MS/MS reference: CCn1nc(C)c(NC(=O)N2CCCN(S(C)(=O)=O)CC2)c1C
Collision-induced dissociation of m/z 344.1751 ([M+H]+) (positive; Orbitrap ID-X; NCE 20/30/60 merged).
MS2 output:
69.044, 0.06 C3H5N2+ / 70.065, 0.03 C4H8N+ / 95.060, 0.05 C5H7N2+ / 101.107, 0.05 C5H13N2+ / 138.066, 0.45 C6H8N3O+ / 152.034, 0.02 / 166.097, 1.00 C8H12N3O+ / 179.085, 0.26 C6H15N2O2S+ / 191.107, 0.04 / 206.093, 0.06 / 209.090, 0.03 / 344.175, 0.32 C14H26N5O3S+.
